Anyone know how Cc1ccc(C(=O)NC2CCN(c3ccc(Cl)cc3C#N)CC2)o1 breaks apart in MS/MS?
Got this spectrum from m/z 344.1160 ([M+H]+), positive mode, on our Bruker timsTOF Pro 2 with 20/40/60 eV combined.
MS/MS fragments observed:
109.029 63 C6H5O2+
163.007 11 C8H4ClN2+
165.022 16 C8H6ClN2+
167.074 11 C12H9N+
202.043 8 C12H9ClN+
219.069 100 C12H12ClN2+
262.075 9 C13H13ClN3O+
344.117 70 C18H19ClN3O2+
Collision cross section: 182.5
